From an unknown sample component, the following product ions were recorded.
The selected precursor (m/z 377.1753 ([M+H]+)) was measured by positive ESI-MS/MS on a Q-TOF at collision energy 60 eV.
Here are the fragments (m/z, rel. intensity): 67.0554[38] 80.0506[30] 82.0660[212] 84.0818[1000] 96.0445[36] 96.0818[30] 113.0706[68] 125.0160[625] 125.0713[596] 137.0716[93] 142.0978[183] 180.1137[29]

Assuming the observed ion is [M+H]+, M is 377.1753 - 1.0073 = 376.1680 Da.
94 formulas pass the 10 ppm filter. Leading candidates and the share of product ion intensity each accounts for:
C17H24N6O2S -0.3 ppm, 100%
C18H30Cl2N2O2 -1.1 ppm, 100%
C12H25ClN10S +2.0 ppm, 100%
C14H22F2N6O4 +2.6 ppm, 100%
C19H25ClN4O2 +3.8 ppm, 100%
The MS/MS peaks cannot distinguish C19H25ClN4O2 from C17H24N6O2S. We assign C19H25ClN4O2 (+3.8 ppm error, RDBE 9).
The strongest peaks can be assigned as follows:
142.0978 C6H12N3O+, loss of C13H14ClNO
137.0716 C7H9N2O+, loss of C12H17ClN2O
125.0713 C6H9N2O+, loss of C13H17ClN2O
125.0160 C7H6Cl+, loss of C12H20N4O2; chlorobenzyl
113.0706 C5H9N2O+, loss of C14H17ClN2O
84.0818 C5H10N+, loss of C14H16ClN3O2; tetrahydropyridinium (piperidine type)
82.0660 C5H8N+, loss of C14H18ClN3O2
Answer: C19H25ClN4O2, O=C(Cc1cccc(Cl)c1)N1CCC2C(C1)NC(=O)N2C1CCNCC1
A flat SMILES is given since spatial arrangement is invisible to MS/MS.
